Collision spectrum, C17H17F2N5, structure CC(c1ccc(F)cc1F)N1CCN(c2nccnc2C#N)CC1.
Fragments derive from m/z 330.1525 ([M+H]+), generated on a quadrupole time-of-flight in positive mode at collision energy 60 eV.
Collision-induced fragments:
147.0669 8 | 141.0516 38 | 139.0357 2 | 129.0452 9 | 121.0452 55 | 120.0559 2 | 115.0359 5 | 101.0388 100 | 95.0294 7 | 93.0454 2 | 75.0229 12 | 74.0156 4
